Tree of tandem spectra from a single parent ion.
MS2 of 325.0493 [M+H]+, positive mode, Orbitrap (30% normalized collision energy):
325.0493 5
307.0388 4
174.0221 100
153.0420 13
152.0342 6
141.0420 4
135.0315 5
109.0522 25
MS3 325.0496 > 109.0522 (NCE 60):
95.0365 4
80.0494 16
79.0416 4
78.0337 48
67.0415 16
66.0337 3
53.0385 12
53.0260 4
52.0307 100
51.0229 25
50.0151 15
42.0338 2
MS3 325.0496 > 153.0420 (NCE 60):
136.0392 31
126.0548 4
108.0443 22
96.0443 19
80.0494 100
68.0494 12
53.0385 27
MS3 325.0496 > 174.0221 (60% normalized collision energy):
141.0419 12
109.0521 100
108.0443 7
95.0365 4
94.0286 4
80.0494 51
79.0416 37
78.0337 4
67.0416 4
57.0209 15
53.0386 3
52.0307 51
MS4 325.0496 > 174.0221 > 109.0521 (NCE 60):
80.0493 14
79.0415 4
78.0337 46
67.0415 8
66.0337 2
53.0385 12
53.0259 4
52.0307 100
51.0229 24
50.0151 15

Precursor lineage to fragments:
C13H13N2O6S+ -(C7H6NO5S)-> C6H7NO+
C13H13N2O6S+ -(C6H6NO3S)-> C7H7NO3+
C13H13N2O6S+ -(C7H5NO3)-> C6H8NO3S+ -(HO2S)-> C6H7NO+
Formula	C13H12N2O6S
Smiles	COc1cncc(S(=O)(=O)Nc2ccc(C(=O)O)cc2O)c1
